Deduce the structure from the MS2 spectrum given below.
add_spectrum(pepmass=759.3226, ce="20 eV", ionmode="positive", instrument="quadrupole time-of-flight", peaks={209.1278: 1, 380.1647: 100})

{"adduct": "[2M+H]+", "formula": "C18H25N3O4S", "smiles": "CS(=O)(=O)c1cccc(NC(=O)C2CCN(C(=O)N3CCCC3)CC2)c1"}
